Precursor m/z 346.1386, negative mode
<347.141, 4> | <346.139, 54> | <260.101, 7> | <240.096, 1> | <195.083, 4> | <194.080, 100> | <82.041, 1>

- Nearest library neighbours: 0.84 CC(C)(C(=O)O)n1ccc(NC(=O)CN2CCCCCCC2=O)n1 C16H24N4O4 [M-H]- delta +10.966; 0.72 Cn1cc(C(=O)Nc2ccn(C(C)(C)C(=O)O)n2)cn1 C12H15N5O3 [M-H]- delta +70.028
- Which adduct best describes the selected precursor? [M-H]-
- MolecularFormula: C15H20F3N3O3
- Structure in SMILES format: CC(C)(C(=O)O)n1ccc(NC(=O)C2CCCC(C(F)(F)F)C2)n1
- MS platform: Bruker timsTOF Pro 2
- Collision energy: 20/40/60 eV combined
- Collision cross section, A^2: 177.2
